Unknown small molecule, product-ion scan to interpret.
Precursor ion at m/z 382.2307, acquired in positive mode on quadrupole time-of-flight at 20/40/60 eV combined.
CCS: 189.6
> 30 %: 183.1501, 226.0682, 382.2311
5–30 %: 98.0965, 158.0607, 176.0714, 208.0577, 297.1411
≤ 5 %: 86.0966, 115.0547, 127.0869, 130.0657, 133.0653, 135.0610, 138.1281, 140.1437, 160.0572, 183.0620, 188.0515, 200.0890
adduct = [M+H]+
neutral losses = C5H11N (piperidine) to 297.1411
formula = C20H29F2N3O2
smiles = N1(C(=O)NCC(C)CN2CCCCC2)CCc2ccc(OC(F)F)cc2C1
